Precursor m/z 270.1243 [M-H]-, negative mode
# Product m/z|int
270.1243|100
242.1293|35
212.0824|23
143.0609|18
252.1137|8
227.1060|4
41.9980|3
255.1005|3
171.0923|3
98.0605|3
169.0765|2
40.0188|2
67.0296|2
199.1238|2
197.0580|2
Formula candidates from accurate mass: C12H21ClF3N (+0.4 ppm), C10H18ClN7 (+1.3 ppm), C15H17N3O2 (-1.8 ppm); 8 CHNOPSFCl formulas within 5 ppm. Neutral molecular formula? C15H17N3O2. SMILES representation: CC(NC(=O)C1(O)CC1)c1ccc(-n2ccnc2)cc1. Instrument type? Orbitrap ID-X. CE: NCE 20%.
